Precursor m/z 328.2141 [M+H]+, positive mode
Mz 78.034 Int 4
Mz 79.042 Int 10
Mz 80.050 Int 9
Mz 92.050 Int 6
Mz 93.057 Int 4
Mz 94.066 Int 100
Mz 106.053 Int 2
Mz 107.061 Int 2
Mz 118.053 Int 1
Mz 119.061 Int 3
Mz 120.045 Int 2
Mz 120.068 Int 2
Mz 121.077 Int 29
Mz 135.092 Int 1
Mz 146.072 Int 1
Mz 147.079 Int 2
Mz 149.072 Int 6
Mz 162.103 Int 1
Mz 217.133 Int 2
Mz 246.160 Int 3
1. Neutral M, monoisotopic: 327.2059
2. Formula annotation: C18H25N5O
3. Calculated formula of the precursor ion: C18H26N5O+
4. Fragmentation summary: 149.072 C8H9N2O+; 121.077 C7H9N2+; 94.066 C6H8N+; 93.057 C6H7N+; 92.050 C6H6N+; 80.050 C5H6N+; 79.042 C5H5N+; 78.034 C5H4N+
5. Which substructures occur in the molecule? amide; pyridine; piperidine; pyrazole
6. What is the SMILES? Cc1cnn(CC2CCCCN2C(=O)c2ccnc(N(C)C)c2)c1
7. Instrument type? Bruker timsTOF Pro 2
8. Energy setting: 60 eV
9. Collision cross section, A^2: 180.6
